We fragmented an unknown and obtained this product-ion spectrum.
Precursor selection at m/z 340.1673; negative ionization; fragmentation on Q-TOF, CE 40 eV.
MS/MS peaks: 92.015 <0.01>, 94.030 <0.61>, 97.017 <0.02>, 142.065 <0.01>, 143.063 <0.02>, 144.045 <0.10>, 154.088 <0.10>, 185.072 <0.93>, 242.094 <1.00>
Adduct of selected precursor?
[M-H]-
Deduce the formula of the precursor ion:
C19H22N3O3-
For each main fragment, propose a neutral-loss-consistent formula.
242.094 C13H12N3O2-; 185.072 C11H9N2O-; 154.088 C8H12NO2-; 94.030 C5H4NO-
What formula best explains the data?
C19H23N3O3
Annotation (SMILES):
CC(C)(C)CC(=O)NCC(=O)Nc1cccc(Oc2ccncc2)c1
So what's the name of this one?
3,3-dimethyl-N-({[3-(pyridin-4-yloxy)phenyl]carbamoyl}methyl)butanamide
